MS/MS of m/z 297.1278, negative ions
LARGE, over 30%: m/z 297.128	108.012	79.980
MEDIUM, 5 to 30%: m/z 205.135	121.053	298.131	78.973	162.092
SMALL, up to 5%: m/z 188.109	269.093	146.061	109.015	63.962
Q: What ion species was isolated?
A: [M-H]-
Q: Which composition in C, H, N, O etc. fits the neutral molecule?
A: C14H22N2O3S
Q: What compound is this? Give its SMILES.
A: CCS(=O)(=O)NCCN1CC(C)Oc2ccc(C)cc21
Q: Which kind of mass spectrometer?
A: Bruker timsTOF Pro 2
Q: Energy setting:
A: stepped 20/40/60 eV
Q: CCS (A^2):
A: 194.3
